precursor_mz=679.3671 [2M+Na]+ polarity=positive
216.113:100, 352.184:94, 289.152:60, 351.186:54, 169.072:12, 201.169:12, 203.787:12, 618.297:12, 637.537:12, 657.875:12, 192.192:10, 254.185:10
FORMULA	C18H24N4O2
FRAGMENTS	216.113 C12H14N3O+
SMILES	CCN(CC)c1ccc(C(=O)N2CCCC2c2cc(C)no2)cn1
INSTRUMENT	Bruker timsTOF Pro 2
COLLISION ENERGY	60 eV
CCS	264.2
